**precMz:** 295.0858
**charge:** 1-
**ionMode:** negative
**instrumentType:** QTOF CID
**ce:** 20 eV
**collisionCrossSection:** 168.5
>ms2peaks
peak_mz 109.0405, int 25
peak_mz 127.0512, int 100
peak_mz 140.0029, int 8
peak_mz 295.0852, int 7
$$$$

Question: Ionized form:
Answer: [M-H]-
Question: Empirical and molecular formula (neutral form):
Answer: C14H17ClN2O3
Question: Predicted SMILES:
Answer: COc1ccc(CCNC(=O)C2CCC(=O)N2)c(Cl)c1
